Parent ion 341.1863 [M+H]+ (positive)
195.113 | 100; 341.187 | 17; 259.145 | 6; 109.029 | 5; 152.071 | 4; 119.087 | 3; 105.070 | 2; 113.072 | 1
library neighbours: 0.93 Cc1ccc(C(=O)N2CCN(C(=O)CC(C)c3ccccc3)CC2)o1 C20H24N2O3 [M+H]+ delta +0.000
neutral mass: 340.1787
formula: C20H24N2O3
fragments: 259.145 C15H19N2O2+, 195.113 C10H15N2O2+, 152.071 C8H10NO2+, 109.029 C6H5O2+
smiles: Cc1ccc(C(=O)N2CCN(C(=O)CCc3ccccc3C)CC2)o1
instrument: Bruker timsTOF Pro 2
collision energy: 20 eV
ccs: 179.3
